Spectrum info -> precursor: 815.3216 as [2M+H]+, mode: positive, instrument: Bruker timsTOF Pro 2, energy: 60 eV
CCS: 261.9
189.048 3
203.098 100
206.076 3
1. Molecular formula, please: C22H19F2N5O
2. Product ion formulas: 203.098 C12H12FN2+
3. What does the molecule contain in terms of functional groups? amide; benzene ring; pyrazole; aryl fluoride
4. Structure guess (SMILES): Cc1cnn(-c2ccc(C(C)NC(=O)c3c[nH]nc3-c3ccccc3F)cc2F)c1
